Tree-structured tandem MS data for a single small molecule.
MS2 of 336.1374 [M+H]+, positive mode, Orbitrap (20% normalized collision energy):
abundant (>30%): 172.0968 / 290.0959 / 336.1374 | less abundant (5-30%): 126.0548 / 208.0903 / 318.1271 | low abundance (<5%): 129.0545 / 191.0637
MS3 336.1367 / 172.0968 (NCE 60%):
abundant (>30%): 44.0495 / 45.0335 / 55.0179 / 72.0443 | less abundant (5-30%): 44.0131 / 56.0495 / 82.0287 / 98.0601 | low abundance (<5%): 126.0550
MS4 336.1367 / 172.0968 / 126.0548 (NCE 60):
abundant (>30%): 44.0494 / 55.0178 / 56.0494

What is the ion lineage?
C16H22N3O3S+, minus C8H8N2S gives C8H14NO3+, minus C2H6O gives C6H8NO2+
formula: C16H21N3O3S
smiles: CCOC(=O)CCC(=O)NCCn1nc(-c2cccs2)cc1C
